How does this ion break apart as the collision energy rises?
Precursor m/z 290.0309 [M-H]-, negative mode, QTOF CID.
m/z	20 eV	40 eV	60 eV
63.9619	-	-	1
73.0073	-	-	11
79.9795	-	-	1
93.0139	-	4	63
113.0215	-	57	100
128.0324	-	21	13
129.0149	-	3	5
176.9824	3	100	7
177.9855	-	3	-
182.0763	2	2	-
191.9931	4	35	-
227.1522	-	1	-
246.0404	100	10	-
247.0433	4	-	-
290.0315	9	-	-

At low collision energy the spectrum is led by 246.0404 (C10H10F2NO2S-); at high energy, 113.0215 (C6H3F2-) takes over.
- For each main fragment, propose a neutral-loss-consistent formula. 246.0404 C10H10F2NO2S-; 191.9931 C6H4F2NO2S-; 176.9824 C6H3F2O2S-; 113.0215 C6H3F2-; 93.0139 C6H2F-; 73.0073 C6H-
- Which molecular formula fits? C11H11F2NO4S
- Structure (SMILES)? O=C(O)C1CCN(S(=O)(=O)c2cc(F)cc(F)c2)C1
